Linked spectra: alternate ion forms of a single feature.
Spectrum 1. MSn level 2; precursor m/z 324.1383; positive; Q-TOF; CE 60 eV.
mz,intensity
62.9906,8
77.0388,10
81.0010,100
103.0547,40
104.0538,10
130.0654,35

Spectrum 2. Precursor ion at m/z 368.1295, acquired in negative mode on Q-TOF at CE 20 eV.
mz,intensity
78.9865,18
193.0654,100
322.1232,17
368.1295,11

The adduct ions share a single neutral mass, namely 323.1310 from 324.1383 as [M+H]+, 323.1313 from 368.1295 as [M+HCOO]-.
Elemental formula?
C15H21N3O3S
Product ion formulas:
from the [M+H]+ precursor, 130.0654 C9H8N+, 104.0538 C4H10NS+, 103.0547 C8H7+, 81.0010 CH5O2S+, 77.0388 C6H5+
Can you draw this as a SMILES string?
CC(CCS(C)(=O)=O)NC(=O)NCCc1cccc(C#N)c1
